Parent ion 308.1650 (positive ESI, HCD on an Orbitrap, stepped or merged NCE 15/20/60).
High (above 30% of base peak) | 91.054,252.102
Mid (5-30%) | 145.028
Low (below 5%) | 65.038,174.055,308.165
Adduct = [M+H]+
Formula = C20H21NO2
Smiles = c1c(C(=O)N(Cc2ccccc2)C(C)(C)C)oc2ccccc12
Name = N-benzyl-N-tert-butyl-1-benzofuran-2-carboxamide
